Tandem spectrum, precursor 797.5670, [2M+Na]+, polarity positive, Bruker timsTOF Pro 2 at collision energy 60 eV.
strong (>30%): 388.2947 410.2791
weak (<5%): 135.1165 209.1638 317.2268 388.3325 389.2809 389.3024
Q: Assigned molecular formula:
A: C23H37N3O2
Q: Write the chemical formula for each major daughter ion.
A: 209.1638 C12H21N2O+, 135.1165 C10H15+
Q: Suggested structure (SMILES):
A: C1CN(CC(=O)NC2C3CC4CC(C3)CC2C4)CCC1CC(=O)N1CCCC1
